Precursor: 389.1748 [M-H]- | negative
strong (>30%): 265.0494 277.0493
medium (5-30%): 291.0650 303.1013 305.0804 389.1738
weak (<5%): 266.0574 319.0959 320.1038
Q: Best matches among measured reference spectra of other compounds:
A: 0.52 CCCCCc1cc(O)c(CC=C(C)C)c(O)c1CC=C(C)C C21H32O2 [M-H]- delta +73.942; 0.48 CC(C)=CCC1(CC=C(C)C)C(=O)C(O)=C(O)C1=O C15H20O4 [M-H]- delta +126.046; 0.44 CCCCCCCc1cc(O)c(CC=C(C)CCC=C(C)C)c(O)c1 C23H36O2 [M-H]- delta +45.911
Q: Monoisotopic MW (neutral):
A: 390.1831
Q: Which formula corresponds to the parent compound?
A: C25H26O4
Q: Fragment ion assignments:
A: 319.0959 C20H15O4-, 305.0804 C19H13O4-, 303.1013 C20H15O3-, 291.0650 C18H11O4-, 265.0494 C16H9O4-
Q: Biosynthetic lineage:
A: Shikimates and Phenylpropanoids; Isoflavonoids
Q: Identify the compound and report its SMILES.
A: CC(C)=CCCC(C)=CCc1cc(-c2coc3cc(O)ccc3c2=O)ccc1O
Q: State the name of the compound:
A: Corylifol A
Q: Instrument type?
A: Orbitrap ID-X
Q: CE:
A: 45% (normalized)
